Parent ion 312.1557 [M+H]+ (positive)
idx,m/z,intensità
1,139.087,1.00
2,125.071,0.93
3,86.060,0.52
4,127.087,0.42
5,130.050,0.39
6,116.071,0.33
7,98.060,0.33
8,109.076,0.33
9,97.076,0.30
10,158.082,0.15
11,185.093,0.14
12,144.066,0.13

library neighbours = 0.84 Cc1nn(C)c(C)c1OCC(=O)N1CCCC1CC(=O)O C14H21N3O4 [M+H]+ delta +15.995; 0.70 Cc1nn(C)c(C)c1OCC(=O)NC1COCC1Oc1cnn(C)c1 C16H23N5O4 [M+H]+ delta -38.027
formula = C14H21N3O5
fragments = 139.087 C7H11N2O+; 125.071 C6H9N2O+; 86.060 C4H8NO+
smiles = Cc1nn(C)c(C)c1OCC(=O)N1CCOCC1CC(=O)O
instrument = Bruker timsTOF Pro 2
collision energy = 40 eV
ccs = 169.4
